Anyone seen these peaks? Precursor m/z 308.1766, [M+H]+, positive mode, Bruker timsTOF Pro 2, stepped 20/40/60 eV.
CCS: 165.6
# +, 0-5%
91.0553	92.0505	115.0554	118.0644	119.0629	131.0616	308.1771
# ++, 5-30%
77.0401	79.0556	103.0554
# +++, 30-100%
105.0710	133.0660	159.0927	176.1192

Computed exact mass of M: 307.1685
Molecular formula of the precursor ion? C19H22N3O+
Peak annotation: 176.1192 C10H14N3+; 159.0927 C10H11N2+; 133.0660 C9H9O+; 105.0710 C8H9+; 103.0554 C8H7+
The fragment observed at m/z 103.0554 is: C8H7+
Which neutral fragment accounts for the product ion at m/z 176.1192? C9H8O
Telltale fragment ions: 91.0553 = benzyl/tropylium; 77.0401 = phenyl
From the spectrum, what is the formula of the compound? C19H21N3O
IHD? 11
Key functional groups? secondary amine, benzene ring, imidazole
Can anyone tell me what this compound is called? N-[(1-ethyl-1H-1,3-benzodiazol-2-yl)methyl]-3,4-dihydro-2H-1-benzopyran-4-amine
Structure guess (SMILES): C(C)n1c(CNC2CCOc3ccccc32)nc2ccccc21
